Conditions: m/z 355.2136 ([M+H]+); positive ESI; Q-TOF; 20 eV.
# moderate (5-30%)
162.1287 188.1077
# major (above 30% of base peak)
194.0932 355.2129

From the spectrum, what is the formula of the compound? C20H26N4O2
Ion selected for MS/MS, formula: C20H27N4O2+
What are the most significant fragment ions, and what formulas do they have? 194.0932 C9H12N3O2+; 188.1077 C12H14NO+; 162.1287 C11H16N+
Q: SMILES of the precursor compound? C1CC(Cn2nccc2NC(=O)N2CCc3cc(C)cc(C)c3C2)CO1
